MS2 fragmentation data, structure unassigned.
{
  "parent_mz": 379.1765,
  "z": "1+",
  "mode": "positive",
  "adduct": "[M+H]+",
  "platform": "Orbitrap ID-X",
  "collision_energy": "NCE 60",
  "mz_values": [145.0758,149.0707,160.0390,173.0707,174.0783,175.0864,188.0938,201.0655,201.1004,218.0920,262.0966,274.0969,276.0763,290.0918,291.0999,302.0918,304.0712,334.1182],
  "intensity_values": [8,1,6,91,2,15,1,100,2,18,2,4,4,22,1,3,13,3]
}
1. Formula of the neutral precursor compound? C21H22N4O3
2. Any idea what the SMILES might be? CCOc1ncc(C)c2c1C(c1ccc(C#N)cc1OC)C(C(N)=O)=C(C)N2
3. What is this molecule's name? Finerenone
